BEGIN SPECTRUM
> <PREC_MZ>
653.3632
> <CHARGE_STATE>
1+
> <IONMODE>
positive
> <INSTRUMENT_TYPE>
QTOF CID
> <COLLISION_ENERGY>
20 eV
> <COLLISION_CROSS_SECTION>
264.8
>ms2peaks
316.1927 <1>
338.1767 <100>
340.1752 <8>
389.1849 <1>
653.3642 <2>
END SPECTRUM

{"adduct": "[2M+Na]+", "formula": "C16H29NO3S"}
